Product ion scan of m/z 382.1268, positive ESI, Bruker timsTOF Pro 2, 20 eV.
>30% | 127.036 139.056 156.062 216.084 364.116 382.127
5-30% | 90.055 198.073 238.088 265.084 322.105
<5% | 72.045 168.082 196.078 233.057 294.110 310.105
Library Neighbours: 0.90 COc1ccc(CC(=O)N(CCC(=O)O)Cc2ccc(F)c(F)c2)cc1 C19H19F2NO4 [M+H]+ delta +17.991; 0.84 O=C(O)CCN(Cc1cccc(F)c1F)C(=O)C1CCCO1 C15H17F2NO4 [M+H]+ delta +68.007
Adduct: [M+H]+
Formula: C19H18F3NO4
Fragments: 364.116 C19H17F3NO3+; 216.084 C10H12F2NO2+; 127.036 C7H5F2+
Smiles: COc1ccc(CC(=O)N(CCC(=O)O)Cc2ccc(F)c(F)c2)cc1F
